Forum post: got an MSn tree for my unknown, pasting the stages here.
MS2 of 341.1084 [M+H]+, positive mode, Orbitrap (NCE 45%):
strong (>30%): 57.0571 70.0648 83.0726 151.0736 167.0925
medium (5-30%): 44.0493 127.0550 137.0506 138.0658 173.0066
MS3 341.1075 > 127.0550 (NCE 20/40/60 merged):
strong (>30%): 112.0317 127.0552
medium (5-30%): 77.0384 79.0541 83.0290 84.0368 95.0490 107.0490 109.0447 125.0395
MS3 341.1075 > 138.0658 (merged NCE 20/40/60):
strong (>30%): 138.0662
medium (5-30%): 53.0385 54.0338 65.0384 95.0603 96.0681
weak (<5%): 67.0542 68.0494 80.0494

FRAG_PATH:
C14H18FN4O3S+ -(C8H10FNO2S)-> C6H8N3O+
Question: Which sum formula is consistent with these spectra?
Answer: C14H17FN4O3S
Question: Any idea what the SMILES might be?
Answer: Cc1cc(F)cc(S(=O)(=O)N2CCCC(c3n[nH]c(=O)[nH]3)C2)c1
